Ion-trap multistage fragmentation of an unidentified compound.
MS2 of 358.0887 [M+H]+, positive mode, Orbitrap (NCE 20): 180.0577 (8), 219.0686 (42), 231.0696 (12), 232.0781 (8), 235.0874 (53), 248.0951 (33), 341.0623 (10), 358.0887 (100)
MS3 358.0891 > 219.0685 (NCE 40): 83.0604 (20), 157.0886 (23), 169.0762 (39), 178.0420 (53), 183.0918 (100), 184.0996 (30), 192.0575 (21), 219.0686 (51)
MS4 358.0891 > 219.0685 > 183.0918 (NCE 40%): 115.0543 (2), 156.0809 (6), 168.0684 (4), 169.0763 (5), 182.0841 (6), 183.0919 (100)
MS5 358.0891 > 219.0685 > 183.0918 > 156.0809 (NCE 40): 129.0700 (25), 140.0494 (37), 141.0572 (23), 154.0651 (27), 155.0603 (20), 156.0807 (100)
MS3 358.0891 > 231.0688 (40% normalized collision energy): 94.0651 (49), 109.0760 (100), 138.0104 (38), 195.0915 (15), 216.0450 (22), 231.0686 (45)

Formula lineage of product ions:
C17H17ClN5S+ -(C5H5N3S)-> C12H12ClN2+ -(ClH)-> C12H11N2+ -(CHN)-> C11H10N+
C17H17ClN5S+ -(C4H5N3S)-> C13H12ClN2+
Chemical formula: C17H16ClN5S. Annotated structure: CC(C)c1c(NCc2nc(C#N)cs2)cnn1-c1ccccc1Cl.
